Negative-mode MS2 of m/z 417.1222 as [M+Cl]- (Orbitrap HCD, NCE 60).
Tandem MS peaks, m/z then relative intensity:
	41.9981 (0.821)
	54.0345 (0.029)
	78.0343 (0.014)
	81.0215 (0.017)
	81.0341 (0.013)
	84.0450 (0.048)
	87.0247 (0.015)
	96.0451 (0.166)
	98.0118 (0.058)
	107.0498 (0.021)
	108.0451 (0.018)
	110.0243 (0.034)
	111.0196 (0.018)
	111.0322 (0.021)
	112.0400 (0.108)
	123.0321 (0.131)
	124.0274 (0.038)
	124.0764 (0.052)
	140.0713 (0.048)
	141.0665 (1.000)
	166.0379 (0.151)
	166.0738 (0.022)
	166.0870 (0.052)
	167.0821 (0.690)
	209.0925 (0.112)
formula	C18H23FN2O6
fragments	209.0925 C10H13N2O3-; 167.0821 C8H11N2O2-; 141.0665 C6H9N2O2-; 96.0451 C5H6NO-; 41.9981 CNO-
smiles	C(CC(=O)O)(NC(=O)C(NC(=O)OCc1ccccc1)C(C)C)C(=O)CF
